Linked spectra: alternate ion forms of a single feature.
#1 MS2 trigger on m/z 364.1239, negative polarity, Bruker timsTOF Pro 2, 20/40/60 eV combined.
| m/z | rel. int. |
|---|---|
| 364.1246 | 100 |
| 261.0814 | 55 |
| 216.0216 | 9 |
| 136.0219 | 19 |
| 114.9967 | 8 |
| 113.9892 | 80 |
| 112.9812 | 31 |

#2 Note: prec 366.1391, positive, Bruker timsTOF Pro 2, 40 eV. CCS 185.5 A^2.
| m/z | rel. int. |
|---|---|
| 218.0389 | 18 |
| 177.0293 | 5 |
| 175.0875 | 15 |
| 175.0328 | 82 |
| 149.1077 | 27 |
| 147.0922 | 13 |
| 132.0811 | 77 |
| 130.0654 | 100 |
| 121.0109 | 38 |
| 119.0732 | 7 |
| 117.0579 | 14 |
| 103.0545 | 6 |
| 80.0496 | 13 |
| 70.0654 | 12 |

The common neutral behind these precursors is 365.1312 from 364.1239 as [M-H]-; 365.1318 from 366.1391 as [M+H]+.
1. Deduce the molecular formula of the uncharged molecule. C19H19N5OS
2. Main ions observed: from the [M+H]+ precursor, 218.0389 C10H8N3OS+, 175.0328 C9H7N2S+, 149.1077 C9H13N2+, 132.0811 C9H10N+, 130.0654 C9H8N+
3. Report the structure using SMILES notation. N(Cc1nnc(-c2ccccc2)s1)C(=O)N1CCCC1c1ccncc1
4. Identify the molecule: N-[(5-phenyl-1,3,4-thiadiazol-2-yl)methyl]-2-(pyridin-4-yl)pyrrolidine-1-carboxamide
